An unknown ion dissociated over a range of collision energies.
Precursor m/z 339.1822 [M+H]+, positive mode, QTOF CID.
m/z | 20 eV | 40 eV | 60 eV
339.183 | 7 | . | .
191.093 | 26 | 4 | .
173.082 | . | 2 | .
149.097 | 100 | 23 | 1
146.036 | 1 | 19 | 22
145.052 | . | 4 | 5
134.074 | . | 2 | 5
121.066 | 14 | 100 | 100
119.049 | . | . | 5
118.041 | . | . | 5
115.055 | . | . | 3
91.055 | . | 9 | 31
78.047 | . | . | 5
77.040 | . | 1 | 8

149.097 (C10H13O+) is most intense at low collision energy but is overtaken by 121.066 (C8H9O+) at high collision energy.
Key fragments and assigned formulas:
191.093 C9H11N4O+; 149.097 C10H13O+; 146.036 C7H4N3O+; 121.066 C8H9O+; 91.055 C7H7+
Suggest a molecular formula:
C19H22N4O2
Any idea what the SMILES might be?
CCN(C(=O)c1cn2cccnc2n1)C(C)Cc1ccc(OC)cc1
